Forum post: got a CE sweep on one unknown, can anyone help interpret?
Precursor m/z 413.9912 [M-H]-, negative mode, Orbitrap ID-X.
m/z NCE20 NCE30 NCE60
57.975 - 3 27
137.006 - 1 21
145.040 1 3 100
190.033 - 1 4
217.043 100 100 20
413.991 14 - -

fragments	217.043 C11H9N2OS-
formula	C18H14BrN3O2S
smiles	O=C(Cc1csc(NC(=O)c2ccccc2)n1)Nc1cccc(Br)c1
